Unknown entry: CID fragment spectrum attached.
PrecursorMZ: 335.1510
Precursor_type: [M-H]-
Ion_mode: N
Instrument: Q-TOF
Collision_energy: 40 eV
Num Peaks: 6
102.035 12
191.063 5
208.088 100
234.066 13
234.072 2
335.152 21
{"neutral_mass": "336.1586", "precursor_ion": "C19H19N4O2-", "formula": "C19H20N4O2", "rdbe": "12", "smiles": "CN1CCOC(C(=O)Nc2ccc(-n3ncc4ccccc43)cc2)C1"}
